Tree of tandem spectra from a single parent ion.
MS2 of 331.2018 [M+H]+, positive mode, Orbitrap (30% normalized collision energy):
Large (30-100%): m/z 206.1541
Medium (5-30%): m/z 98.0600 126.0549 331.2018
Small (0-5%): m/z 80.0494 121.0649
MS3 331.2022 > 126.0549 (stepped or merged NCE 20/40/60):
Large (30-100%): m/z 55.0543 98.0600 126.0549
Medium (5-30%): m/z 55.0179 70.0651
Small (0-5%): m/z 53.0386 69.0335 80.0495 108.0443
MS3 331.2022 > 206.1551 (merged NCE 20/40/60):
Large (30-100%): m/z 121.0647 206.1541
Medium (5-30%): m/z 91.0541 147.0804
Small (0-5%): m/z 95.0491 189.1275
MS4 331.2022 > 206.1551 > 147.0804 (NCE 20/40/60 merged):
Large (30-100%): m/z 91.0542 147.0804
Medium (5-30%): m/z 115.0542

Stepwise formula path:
C19H27N2O3+ -(C13H19NO)-> C6H8NO2+
C19H27N2O3+ -(C6H7NO2)-> C13H20NO+ -(C3H9N)-> C10H11O+
- Deduce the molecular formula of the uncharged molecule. C19H26N2O3
- Annotated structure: COc1ccc(CC2CCCN(C(=O)C3CCNC(=O)C3)C2)cc1
